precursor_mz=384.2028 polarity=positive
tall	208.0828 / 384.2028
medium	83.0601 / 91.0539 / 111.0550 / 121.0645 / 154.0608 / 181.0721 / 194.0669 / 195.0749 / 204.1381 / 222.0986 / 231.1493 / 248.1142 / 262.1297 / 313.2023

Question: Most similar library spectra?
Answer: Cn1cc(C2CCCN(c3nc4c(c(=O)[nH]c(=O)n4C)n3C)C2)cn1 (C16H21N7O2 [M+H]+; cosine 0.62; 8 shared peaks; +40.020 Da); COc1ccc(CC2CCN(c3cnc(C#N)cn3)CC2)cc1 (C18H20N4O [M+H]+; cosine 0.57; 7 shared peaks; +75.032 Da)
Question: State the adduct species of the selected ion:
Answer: [M+H]+
Question: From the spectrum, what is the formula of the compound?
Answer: C20H25N5O3
Question: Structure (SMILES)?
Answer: COc1ccccc1CC1CCN(c2nc3c(c(=O)[nH]c(=O)n3C)n2C)CC1
Question: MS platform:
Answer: Orbitrap ID-X
Question: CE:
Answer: stepped or merged NCE 20/45/60
